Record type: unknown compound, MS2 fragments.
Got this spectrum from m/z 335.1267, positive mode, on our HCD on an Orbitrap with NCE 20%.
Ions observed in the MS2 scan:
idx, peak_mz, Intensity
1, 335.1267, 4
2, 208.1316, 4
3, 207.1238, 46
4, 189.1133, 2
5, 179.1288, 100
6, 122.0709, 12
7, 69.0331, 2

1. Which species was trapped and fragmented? [M+H]+
2. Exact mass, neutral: 334.1197
3. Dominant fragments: 208.1316 C10H16N4O+; 207.1238 C10H15N4O+; 179.1288 C9H15N4+; 122.0709 C6H8N3+
4. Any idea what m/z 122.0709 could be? C6H8N3+
5. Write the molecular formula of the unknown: C16H19ClN4O2
6. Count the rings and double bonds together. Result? 9
7. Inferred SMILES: C(C)(C)(Oc1ccc(Cl)cc1)C(=O)NN=Cc1cnn(C)c1C
